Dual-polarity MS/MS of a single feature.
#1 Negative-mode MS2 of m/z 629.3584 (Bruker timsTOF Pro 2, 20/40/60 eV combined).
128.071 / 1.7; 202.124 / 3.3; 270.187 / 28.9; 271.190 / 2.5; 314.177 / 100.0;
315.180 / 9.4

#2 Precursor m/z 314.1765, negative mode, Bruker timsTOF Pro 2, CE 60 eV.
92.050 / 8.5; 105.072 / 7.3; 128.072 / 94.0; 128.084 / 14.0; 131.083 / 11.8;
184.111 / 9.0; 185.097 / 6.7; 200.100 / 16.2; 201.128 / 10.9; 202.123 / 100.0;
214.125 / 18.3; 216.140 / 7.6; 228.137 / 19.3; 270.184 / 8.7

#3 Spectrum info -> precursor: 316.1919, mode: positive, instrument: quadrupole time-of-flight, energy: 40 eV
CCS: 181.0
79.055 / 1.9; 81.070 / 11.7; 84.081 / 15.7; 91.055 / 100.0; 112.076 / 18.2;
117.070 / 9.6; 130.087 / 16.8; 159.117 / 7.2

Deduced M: 315.1828 from 629.3584 as [2M-H]-; 315.1838 from 314.1765 as [M-H]-; 315.1846 from 316.1919 as [M+H]+.
1. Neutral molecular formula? C19H25NO3
2. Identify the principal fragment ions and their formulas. from the [M+H]+ precursor, 130.087 C6H12NO2+; 112.076 C6H10NO+; 91.055 C7H7+; 84.081 C5H10N+; 81.070 C6H9+
3. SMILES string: O=C(O)C1CCCN(C(=O)C2CCC(c3ccccc3)CC2)C1
